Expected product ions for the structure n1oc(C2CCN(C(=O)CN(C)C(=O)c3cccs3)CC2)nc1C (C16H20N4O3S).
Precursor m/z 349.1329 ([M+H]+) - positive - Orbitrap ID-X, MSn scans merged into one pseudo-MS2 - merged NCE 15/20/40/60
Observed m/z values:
82.9950 | 8 = C4H3S+; 97.0106 | 2; 110.9898 | 100 = C5H3OS+; 154.0320 | 20 = C7H8NOS+; 182.0270 | 43 = C8H8NO2S+
